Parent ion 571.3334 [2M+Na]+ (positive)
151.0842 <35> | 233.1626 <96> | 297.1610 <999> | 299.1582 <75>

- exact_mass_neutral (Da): 274.1715
- Elemental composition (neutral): C13H26N2O2S
- Name: 1-(2-cyclohexylethyl)-3-(1-methanesulfinylpropan-2-yl)urea
- Give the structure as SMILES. CC(CS(C)=O)NC(=O)NCCC1CCCCC1
- Instrument: Bruker timsTOF Pro 2
- Energy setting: stepped 20/40/60 eV
- Collision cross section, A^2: 245.4
